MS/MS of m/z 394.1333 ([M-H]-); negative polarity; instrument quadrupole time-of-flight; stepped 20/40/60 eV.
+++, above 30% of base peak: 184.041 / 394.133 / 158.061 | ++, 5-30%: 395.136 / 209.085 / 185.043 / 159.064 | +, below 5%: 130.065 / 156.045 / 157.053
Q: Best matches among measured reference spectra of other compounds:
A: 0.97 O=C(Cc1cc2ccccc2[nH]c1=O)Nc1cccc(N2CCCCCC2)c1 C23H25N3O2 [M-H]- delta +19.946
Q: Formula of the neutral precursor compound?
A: C22H22ClN3O2
Q: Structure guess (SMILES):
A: O=C(Cc1cc2ccccc2[nH]c1=O)Nc1cc(Cl)ccc1N1CCCCC1
